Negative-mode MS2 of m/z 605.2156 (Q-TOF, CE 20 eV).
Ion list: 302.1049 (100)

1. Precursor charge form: [2M-H]-
2. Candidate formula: C16H17NO5
3. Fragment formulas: 302.1049 C16H16NO5-
